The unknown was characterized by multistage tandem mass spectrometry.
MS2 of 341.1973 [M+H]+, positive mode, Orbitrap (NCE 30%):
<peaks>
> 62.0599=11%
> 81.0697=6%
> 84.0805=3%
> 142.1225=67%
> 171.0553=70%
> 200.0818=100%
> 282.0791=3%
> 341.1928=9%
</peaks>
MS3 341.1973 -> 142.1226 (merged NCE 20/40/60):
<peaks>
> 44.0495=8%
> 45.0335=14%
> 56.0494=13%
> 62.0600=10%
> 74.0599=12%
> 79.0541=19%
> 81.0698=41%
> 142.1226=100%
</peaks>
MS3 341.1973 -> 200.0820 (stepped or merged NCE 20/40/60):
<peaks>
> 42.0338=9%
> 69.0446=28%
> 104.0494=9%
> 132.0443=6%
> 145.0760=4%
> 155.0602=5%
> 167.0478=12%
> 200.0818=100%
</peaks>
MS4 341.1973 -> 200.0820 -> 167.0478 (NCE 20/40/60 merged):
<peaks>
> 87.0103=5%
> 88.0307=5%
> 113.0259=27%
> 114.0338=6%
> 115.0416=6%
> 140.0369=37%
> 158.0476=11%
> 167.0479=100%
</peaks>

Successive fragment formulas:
C19H25N4O2+ -(C11H9N3O)-> C8H16NO+
C19H25N4O2+ -(C8H15NO)-> C11H10N3O+ -(CH5O)-> C10H5N3+
Deduce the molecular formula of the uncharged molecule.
C19H24N4O2
Translate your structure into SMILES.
Cn1cc(NC(=O)N2CCOC3(CCCC3)C2)c(-c2ccccc2)n1
